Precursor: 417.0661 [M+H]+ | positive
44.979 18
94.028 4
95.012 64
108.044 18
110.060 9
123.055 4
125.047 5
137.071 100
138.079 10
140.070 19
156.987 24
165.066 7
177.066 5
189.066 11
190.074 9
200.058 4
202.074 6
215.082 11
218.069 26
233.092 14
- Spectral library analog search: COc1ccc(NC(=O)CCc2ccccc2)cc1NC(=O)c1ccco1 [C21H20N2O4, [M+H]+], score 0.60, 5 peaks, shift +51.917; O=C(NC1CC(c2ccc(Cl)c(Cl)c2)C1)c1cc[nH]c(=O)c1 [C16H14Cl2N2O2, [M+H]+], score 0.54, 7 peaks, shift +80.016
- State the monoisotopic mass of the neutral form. 416.0598
- Which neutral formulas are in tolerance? C20H17ClN2O4S (-2.2 ppm), C19H14F5O3P (-3.0 ppm), C13H17ClN8O2S2 (-3.9 ppm); 143 CHNOPSFCl formulas within 5 ppm
- Which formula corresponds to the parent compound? C20H17ClN2O4S
- Count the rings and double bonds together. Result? 13
- Deduced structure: COc1ccc(NC(=O)c2ccco2)cc1NC(=O)CSc1ccc(Cl)cc1
- MS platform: Orbitrap ID-X
- Energy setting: NCE 60
